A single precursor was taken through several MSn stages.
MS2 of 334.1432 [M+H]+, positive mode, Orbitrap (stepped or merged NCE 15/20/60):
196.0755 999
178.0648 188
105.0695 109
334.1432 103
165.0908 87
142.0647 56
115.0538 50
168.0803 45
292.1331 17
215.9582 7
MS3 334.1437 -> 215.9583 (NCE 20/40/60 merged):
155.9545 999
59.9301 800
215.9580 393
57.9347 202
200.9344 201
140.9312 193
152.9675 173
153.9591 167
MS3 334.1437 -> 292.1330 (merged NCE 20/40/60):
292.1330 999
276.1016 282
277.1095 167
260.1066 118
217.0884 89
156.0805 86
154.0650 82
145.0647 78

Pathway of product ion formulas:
C21H20NO3+ -(C2H2O)-> C19H18NO2+
Which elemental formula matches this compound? C21H19NO3. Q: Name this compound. 1-(2,4-dimethoxyphenyl)-1,4-dihydrobenzo[f]quinolin-3(2H)-one. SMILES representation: COc1ccc(C2CC(=O)Nc3ccc4ccccc4c32)c(OC)c1.
